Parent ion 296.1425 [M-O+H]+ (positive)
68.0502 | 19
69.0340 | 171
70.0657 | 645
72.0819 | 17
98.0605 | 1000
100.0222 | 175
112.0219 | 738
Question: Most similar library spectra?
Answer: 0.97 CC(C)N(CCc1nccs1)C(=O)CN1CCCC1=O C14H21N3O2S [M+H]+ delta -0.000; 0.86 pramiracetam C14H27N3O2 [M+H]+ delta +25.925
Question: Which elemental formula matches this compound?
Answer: C16H22ClNO3
Question: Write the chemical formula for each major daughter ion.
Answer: 98.0605 C5H8NO+; 70.0657 C4H8N+; 69.0340 C4H5O+
Question: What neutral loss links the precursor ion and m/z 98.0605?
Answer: C11H15ClO
Question: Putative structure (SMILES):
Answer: O=C(O)CC(O)CN1CCCCCC1c1ccc(Cl)cc1
Question: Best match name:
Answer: 4-[2-(4-chlorophenyl)azepan-1-yl]-3-hydroxybutanoic acid
Question: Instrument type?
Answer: Bruker timsTOF Pro 2
Question: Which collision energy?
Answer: 60 eV
Question: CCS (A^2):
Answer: 162.2
